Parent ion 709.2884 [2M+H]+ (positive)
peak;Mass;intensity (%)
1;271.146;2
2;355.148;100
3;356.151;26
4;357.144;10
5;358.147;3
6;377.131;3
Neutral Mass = 354.1402
Formula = C20H22N2O2S
Smiles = c1(C(=O)N2CCCC2c2cccs2)ccc(CN2CCCC2=O)cc1
Instrument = Bruker timsTOF Pro 2
Collision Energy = 20 eV
Ccs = 255.4
